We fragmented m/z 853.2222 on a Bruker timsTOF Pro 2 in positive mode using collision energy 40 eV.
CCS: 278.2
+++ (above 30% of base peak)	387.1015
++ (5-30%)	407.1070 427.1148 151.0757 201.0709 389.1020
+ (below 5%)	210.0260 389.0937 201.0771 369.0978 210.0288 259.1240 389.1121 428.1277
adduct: [2M+H]+
formula: C19H20F2N2O5S
fragments: 151.0757 C9H11O2+
smiles: COc1cc(CCNS(=O)(=O)c2ccc3c(c2)CCC(=O)N3)ccc1OC(F)F
